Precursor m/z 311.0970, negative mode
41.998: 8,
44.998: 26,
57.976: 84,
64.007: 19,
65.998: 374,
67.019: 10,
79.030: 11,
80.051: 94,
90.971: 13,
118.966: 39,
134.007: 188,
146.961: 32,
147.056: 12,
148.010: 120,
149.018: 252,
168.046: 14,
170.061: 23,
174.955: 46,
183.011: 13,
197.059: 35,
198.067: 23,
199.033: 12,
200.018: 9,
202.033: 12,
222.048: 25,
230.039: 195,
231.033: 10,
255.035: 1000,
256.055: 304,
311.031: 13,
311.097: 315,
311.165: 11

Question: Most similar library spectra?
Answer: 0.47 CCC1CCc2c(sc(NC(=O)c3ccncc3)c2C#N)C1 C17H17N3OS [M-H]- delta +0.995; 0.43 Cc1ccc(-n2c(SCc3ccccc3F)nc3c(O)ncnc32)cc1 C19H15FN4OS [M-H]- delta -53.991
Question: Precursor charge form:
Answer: [M-H]-
Question: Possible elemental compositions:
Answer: C15H18ClFN2O2 (+0.6 ppm), C16H16N4OS (-0.7 ppm), C10H15F3N4O4 (-0.8 ppm), C11H19F2N2O4P (-2.5 ppm); 25 CHNOPSFCl formulas within 5 ppm
Question: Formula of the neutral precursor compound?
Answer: C16H16N4OS
Question: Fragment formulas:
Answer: 256.055 C13H10N3OS-; 255.035 C12H7N4OS-; 230.039 C11H8N3OS-
Question: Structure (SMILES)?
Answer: CC(=NC1CC1)c1c(C)[nH]n(-c2nc3ccccc3s2)c1=O
Question: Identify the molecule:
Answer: (4Z)-2-(1,3-benzothiazol-2-yl)-4-[1-(cyclopropylamino)ethylidene]-5-methyl-2,4-dihydro-3H-pyrazol-3-one
Question: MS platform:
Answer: Orbitrap ID-X, MSn scans merged into one pseudo-MS2
Question: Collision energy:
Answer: stepped or merged NCE 20/40/45/60
